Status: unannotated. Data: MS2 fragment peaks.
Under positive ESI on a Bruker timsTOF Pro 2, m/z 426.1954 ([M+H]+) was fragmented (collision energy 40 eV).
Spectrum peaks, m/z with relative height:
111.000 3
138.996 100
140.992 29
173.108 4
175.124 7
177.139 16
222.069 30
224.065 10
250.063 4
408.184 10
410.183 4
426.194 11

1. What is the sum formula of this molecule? C24H28ClN3O2
2. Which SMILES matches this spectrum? C1CCCCN1c1ccccc1NC(=O)C1CCN(C(=O)c2ccc(Cl)cc2)CC1
